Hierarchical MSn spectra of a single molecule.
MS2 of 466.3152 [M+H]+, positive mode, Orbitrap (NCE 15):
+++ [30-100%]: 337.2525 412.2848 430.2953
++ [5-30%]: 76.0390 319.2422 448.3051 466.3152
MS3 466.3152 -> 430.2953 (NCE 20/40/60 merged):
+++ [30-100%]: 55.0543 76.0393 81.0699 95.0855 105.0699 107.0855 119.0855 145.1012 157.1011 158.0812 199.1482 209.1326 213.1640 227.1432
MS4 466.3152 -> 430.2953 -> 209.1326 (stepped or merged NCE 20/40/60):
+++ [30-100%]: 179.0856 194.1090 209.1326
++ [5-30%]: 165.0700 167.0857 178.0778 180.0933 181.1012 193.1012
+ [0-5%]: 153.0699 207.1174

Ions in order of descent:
C26H44NO6+ -(H4O2)-> C26H40NO4+
Formula: C26H43NO6
Class: Steroids and steroid derivatives / Bile acids, alcohols and derivatives
Np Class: Terpenoids; Steroids
Name: Glycocholic acid
Smiles: CC(CCC(=O)NCC(=O)O)C1CCC2C3C(O)CC4CC(O)CCC4(C)C3CC(O)C12C
